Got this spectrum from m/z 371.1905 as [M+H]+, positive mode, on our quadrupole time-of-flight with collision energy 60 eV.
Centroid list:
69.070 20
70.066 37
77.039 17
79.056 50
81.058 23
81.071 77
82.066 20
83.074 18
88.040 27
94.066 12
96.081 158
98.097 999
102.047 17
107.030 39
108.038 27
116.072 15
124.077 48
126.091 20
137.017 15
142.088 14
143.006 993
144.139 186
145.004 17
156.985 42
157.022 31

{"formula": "C19H28ClFN2O2", "smiles": "CCOCC1CCCN(C(=O)NCC(C)(C)c2cccc(Cl)c2F)C1"}
